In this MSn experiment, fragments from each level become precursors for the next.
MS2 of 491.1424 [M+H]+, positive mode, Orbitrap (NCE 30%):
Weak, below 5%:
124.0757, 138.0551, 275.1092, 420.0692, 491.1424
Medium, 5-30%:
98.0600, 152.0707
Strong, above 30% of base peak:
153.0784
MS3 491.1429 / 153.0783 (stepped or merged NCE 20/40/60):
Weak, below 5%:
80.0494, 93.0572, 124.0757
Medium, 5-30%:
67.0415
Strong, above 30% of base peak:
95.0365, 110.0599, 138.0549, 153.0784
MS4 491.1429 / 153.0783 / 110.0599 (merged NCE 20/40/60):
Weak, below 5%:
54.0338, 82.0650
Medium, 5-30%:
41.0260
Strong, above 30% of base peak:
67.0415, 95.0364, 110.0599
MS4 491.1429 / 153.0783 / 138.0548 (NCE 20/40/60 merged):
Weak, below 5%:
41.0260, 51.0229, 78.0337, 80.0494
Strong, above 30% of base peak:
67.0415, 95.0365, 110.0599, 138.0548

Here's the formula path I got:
C22H27N4O5S2+, minus C14H16N3O3S2 gives C8H11NO2+, minus C2H3O gives C6H8NO+
C22H27N4O5S2+, minus C14H16N3O3S2 gives C8H11NO2+, minus CH3 gives C7H8NO2+
{"formula": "C22H26N4O5S2", "class": "Sulfanilides", "smiles": "COc1ccc(NS(=O)(=O)c2cc(-c3nc(C)c(C(=O)N4CCCC4)s3)n(C)c2)c(OC)c1"}
